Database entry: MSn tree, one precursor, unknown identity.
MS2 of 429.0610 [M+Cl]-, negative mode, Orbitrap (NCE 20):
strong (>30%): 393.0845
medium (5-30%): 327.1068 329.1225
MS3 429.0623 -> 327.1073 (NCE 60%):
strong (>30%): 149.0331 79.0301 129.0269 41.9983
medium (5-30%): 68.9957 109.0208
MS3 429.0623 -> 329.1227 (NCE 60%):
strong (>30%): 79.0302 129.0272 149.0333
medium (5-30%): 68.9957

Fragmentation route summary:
C14H17ClF3N4O4S- -(ClH3O2S)-> C14H14F3N4O2-
C14H17ClF3N4O4S- -(ClHO2S)-> C14H16F3N4O2-
Q: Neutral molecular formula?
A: C14H17F3N4O4S
Q: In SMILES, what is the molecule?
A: CNC(=O)C1CCS(=O)(=O)C12CN(C(=O)c1n[nH]c(C(F)(F)F)c1C)C2
